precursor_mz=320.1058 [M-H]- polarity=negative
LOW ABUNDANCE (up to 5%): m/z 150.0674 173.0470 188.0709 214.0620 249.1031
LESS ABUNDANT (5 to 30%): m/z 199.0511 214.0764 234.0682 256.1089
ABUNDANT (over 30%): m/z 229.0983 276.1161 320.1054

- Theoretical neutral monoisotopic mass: 321.1125
- What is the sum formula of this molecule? C15H16FN3O4
- Precursor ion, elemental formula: C15H15FN3O4-
- Write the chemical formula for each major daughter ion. 276.1161 C14H15FN3O2-, 256.1089 C14H14N3O2-, 234.0682 C11H9FN3O2-, 214.0620 C11H8N3O2-, 199.0511 C11H7N2O2-
- Name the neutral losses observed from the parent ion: CO2 (carbon dioxide) to 276.1161
- Molecular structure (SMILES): COc1ccc(C(=O)Nc2cnn(C(C)(C)C(=O)O)c2)c(F)c1
- MS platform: Bruker timsTOF Pro 2
- Collision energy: 20 eV
- Collision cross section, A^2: 167.4
